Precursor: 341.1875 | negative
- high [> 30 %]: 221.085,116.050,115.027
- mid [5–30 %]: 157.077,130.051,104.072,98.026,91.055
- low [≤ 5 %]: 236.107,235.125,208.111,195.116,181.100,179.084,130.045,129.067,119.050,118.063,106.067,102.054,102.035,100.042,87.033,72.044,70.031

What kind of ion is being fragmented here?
[M-H]-
Candidate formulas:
C13H26N8OS (-0.7 ppm), C20H26N2O3 (+1.3 ppm), C18H23FN6 (-6.0 ppm), C20H26F4 (-6.7 ppm); 38 CHNOPSFCl formulas within 10 ppm
Q: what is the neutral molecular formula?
C20H26N2O3
Annotated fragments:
221.085 C15H11NO-, 157.077 C10H9N2-, 130.051 C5H8NO3-, 116.050 C8H6N-, 115.027 C4H5NO3-, 104.072 C4H10NO2-, 98.026 C4H4NO2-, 91.055 C7H7-
Output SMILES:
COCC(O)CNC(=O)NC(c1ccccc1C)c1ccccc1C
Instrument:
Bruker timsTOF Pro 2
Which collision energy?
40 eV
CCS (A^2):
186.9
